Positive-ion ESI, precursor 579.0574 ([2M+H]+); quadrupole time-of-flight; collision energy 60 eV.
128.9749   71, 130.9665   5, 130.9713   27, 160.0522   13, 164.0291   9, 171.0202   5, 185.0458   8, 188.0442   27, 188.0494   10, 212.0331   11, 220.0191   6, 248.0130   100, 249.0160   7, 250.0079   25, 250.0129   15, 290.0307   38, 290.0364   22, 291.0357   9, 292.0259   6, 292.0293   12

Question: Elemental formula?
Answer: C13H8ClN3O3
Question: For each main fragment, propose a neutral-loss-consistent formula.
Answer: 128.9749 C5H2ClO2+
Question: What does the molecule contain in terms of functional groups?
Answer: amide; benzene ring; furan; aryl chloride
Question: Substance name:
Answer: 5-chloro-N-[3-(1,3,4-oxadiazol-2-yl)phenyl]furan-2-carboxamide
Question: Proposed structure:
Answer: O=C(Nc1cccc(-c2nnco2)c1)c1ccc(Cl)o1
